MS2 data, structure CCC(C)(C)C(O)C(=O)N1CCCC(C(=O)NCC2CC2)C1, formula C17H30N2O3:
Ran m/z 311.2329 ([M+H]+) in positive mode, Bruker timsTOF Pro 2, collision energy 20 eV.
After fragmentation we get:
peak(183.1499, 999)
peak(311.2332, 712)
peak(293.2227, 141)
peak(111.0807, 125)
peak(209.1286, 95)
peak(112.0783, 38)
peak(155.0819, 29)
peak(156.0663, 24)
peak(240.1601, 21)
peak(265.2281, 21)
CCS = 177.5
